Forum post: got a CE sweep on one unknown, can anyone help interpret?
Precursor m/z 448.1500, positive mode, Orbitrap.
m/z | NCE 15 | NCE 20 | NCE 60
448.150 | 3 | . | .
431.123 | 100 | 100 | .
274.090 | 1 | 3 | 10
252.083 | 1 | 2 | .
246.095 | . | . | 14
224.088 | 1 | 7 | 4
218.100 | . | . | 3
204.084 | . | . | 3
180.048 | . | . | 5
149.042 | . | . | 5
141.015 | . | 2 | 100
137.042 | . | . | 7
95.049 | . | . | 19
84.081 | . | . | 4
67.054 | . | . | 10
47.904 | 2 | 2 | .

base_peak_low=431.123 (C22H21F2N2O3S+); base_peak_high=141.015 (C7H3F2O+)
Adduct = [M+H]+
Fragments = 431.123 C22H21F2N2O3S+, 274.090 C15H16NO2S+, 246.095 C14H16NOS+, 141.015 C7H3F2O+, 95.049 C6H7O+
Formula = C22H23F2N3O3S
Smiles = NC(=O)c1c(NC(=O)C2CCCN(C(=O)c3cc(F)cc(F)c3)C2)sc2c1CCCC2
